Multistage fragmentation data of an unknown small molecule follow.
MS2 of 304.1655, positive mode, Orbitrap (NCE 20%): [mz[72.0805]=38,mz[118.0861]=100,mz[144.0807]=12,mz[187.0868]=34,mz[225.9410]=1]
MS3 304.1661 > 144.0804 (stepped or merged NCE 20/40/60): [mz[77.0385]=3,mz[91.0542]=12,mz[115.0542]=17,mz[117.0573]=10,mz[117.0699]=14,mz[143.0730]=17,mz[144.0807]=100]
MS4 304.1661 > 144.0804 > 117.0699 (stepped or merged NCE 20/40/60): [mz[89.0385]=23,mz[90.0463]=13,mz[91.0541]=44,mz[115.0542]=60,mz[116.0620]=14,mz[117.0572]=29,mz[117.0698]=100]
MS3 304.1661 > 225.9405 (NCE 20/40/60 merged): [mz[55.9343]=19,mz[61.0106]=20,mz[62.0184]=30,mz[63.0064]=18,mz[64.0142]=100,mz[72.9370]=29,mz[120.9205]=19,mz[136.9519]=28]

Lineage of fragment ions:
C16H22N3O3+ -(C6H12N2O3)-> C10H10N+ -(CHN)-> C9H9+
Q: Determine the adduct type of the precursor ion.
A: [M+H]+
Q: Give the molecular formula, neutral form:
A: C16H21N3O3
Q: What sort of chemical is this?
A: Carboxylic acids and derivatives
Q: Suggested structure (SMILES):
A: CC(C)C(NC(=O)NCCc1c[nH]c2ccccc12)C(=O)O
